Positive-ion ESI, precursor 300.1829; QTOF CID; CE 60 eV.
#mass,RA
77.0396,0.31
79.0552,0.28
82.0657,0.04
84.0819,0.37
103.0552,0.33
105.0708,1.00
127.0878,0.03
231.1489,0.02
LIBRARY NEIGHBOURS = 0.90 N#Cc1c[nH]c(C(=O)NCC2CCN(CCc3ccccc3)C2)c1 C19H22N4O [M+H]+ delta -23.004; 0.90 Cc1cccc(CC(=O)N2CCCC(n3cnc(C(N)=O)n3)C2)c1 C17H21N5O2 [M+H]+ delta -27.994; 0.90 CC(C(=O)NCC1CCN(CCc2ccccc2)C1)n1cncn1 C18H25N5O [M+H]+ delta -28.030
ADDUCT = [M+H]+
CANDIDATE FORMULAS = C14H26N3O2P (-2.1 ppm), C15H26ClN3O (-2.7 ppm), C16H21N5O (+3.4 ppm); 15 CHNOPSFCl formulas within 10 ppm
FORMULA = C16H21N5O
DIAGNOSTIC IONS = 77.0396 = phenyl
SMILES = O=C(NCCc1ccccc1)N1CCCC1Cn1cncn1
